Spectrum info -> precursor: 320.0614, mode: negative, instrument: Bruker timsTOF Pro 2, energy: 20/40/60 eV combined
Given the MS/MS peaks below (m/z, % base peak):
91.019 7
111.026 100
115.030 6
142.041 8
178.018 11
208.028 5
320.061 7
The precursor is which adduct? [M-H]-. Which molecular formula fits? C15H13ClFN3O2. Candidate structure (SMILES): N#Cc1cnc(NCC(O)COc2ccc(F)cc2)c(Cl)c1.
